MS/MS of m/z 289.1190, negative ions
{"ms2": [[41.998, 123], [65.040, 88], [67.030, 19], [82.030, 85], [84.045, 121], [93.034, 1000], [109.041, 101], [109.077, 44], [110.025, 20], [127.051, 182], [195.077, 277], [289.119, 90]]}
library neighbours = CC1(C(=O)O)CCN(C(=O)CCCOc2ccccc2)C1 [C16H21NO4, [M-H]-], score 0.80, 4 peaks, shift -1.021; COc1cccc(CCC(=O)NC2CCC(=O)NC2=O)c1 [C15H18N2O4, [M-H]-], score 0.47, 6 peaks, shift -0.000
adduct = [M-H]-
candidate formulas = C15H18N2O4 (-1.3 ppm), C7H20ClFN6O3 (-2.3 ppm), C16H19FN2S (+3.4 ppm); 15 CHNOPSFCl formulas within 5 ppm
formula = C15H18N2O4
smiles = O=C1CCC(NC(=O)CCCOc2ccccc2)C(=O)N1
instrument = Orbitrap ID-X, MSn scans merged into one pseudo-MS2
collision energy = NCE 15/20/40/60 merged
